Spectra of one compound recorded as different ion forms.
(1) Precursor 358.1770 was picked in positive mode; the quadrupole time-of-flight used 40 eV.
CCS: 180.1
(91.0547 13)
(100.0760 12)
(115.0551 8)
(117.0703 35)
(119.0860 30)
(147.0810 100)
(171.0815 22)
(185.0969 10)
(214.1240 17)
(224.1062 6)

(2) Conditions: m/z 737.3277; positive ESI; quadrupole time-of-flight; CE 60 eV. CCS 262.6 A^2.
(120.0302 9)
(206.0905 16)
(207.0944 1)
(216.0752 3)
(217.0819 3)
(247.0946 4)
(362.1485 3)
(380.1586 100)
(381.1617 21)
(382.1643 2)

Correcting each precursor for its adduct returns 357.1697 from 358.1770 as [M+H]+; 357.1692 from 737.3277 as [2M+Na]+.
formula	C19H23N3O4
fragments	from the [2M+Na]+ precursor, 380.1586 C19H23N3NaO4+; 216.0752 C9H11N3NaO2+; 206.0905 C8H13N3NaO2+
smiles	COC1CC(c2nnc(C)o2)N(C(=O)COc2ccc3c(c2)CCC3)C1
